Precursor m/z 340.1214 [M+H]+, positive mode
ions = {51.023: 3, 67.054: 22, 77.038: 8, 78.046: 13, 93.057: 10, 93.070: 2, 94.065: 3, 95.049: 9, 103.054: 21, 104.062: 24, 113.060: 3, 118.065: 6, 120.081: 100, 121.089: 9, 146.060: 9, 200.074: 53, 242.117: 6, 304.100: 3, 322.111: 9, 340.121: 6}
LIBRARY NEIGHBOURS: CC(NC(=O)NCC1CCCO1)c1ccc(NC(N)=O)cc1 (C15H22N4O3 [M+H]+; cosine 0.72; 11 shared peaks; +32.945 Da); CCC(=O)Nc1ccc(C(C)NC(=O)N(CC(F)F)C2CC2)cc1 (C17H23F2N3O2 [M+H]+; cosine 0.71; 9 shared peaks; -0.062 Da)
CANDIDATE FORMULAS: C16H21NO5S (+0.2 ppm), C10H19F5N3O2P (+1.8 ppm), C17H14FN5O2 (+2.9 ppm), C13H19F2NO7 (+3.4 ppm), C9H19ClFN9S (-4.6 ppm); 33 CHNOPSFCl formulas within 5 ppm
FORMULA: C16H21NO5S
GROUPS: carboxylic acid, amide, sulfone, benzene ring
SMILES: CS(=O)(=O)CCc1ccc(NC(=O)C2(C(=O)O)CCCC2)cc1
INSTRUMENT: Orbitrap ID-X, MSn scans merged into one pseudo-MS2
COLLISION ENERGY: NCE 15/20/40/60 merged
